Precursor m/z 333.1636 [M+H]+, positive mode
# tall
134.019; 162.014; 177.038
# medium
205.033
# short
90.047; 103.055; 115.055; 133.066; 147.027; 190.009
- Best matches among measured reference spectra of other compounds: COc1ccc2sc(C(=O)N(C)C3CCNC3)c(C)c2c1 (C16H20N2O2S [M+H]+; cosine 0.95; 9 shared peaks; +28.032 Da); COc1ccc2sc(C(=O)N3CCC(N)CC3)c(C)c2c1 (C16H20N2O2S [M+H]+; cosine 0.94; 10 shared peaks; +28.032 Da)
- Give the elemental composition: C18H24N2O2S
- Structure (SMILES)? c1cc2sc(C(=O)N3CCC(CNC)CC3)c(C)c2cc1OC
- Instrument: Bruker timsTOF Pro 2
- CE: 60 eV
- CCS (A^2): 181.8
